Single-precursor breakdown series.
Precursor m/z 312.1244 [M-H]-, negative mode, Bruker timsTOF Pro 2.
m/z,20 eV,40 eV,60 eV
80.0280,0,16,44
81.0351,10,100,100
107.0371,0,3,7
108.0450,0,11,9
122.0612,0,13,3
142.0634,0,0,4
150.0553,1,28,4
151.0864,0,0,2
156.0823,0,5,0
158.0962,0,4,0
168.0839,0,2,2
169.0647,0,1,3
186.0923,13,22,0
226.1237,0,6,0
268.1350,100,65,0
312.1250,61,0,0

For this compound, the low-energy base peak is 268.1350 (C17H18NO2-) and the high-energy base peak is 81.0351 (C5H5O-).
- Label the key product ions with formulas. 268.1350 C17H18NO2-, 186.0923 C12H12NO-, 150.0553 C8H8NO2-, 122.0612 C7H8NO-, 108.0450 C6H6NO-, 81.0351 C5H5O-, 80.0280 C5H4O-
- Assigned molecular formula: C18H19NO4
- Canonical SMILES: C1CN(C(=O)c2ccc(C)o2)CCC1c1ccccc1C(=O)O
